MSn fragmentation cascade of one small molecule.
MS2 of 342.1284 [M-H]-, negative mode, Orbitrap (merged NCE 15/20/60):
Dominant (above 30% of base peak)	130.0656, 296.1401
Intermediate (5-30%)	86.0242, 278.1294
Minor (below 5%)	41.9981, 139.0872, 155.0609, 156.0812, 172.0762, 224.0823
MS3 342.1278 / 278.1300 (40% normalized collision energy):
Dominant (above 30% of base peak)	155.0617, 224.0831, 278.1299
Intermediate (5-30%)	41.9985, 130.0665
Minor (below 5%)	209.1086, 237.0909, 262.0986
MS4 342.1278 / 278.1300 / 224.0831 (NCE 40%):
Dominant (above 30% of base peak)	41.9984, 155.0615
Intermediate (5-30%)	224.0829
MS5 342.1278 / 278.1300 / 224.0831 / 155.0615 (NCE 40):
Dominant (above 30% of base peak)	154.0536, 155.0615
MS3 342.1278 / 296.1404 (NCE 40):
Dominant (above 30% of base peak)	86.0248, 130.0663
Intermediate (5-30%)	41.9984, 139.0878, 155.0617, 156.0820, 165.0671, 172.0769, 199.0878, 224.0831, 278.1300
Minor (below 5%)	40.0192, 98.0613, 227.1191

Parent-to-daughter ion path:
C18H20N3O2S-, minus CH4OS gives C17H16N3O-, minus C4H6 gives C13H10N3O-, minus C3H3NO gives C10H7N2-
C18H20N3O2S-, minus CH2S gives C17H18N3O2-
{"formula": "C18H21N3O2S", "smiles": "Cc1cccc2cc(C(=O)N3CSCC3C(=O)NCC3CC3)[nH]c12"}
